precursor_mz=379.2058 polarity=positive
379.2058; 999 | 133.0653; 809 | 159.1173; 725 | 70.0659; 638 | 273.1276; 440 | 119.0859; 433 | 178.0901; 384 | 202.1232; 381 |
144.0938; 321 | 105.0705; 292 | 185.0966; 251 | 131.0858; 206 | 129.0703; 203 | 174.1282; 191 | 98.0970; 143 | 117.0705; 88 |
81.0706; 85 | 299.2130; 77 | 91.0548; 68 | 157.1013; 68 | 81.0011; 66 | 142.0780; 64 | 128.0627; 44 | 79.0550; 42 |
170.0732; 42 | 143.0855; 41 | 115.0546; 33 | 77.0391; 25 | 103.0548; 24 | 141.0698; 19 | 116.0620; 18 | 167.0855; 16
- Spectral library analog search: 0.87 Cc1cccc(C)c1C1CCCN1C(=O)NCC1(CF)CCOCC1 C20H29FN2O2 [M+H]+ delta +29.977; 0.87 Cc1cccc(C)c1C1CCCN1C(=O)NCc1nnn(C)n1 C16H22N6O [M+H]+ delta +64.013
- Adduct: [M+H]+
- So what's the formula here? C20H30N2O3S
- Top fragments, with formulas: 159.1173 C12H15+; 119.0859 C9H11+; 70.0659 C4H8N+
- What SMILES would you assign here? Cc1cccc(C)c1C1CCCN1C(=O)NCC1(S(C)(=O)=O)CCCC1
- Instrument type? Bruker timsTOF Pro 2
- Which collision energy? stepped 20/40/60 eV
- CCS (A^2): 182.0
